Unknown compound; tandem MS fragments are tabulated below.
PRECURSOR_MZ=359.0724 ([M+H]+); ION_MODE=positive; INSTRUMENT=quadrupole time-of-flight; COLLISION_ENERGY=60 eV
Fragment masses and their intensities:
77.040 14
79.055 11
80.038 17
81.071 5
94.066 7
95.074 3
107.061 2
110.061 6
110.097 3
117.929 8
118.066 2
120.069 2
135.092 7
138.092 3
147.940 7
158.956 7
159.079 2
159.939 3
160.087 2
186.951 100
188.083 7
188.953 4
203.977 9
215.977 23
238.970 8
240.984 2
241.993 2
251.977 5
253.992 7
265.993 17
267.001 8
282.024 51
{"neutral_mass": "358.0641", "precursor_ion": "C13H20BrN4O3+", "fragments": "282.024 C11H13BrN3O+, 265.993 C10H9BrN3O+, 215.977 C6H7BrN3O+, 203.977 C5H7BrN3O+, 186.951 C5H4BrN2O+, 80.038 C4H4N2+, 79.055 C6H7+, 77.040 C6H5+", "formula": "C13H19BrN4O3", "rdbe": "6", "groups": "amide; alcohol; methoxy; aniline nitrogen; piperidine; pyrimidine; aryl bromide", "smiles": "N(C)C(=O)CC1(O)CCCN(c2ncc(Br)c(OC)n2)C1"}
